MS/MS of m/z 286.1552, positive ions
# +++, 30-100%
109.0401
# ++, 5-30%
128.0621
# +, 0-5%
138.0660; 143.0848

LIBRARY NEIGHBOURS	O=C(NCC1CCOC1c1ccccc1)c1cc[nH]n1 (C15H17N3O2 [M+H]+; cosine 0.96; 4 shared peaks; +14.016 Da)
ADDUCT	[M+H]+
FORMULA	C16H19N3O2
FRAGMENTS	138.0660 C6H8N3O+; 128.0621 C10H8+; 109.0401 C5H5N2O+
SMILES	Cc1cc(C(=O)NCC2CCOC2c2ccccc2)[nH]n1
INSTRUMENT	Bruker timsTOF Pro 2
COLLISION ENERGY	40 eV
CCS	168.1
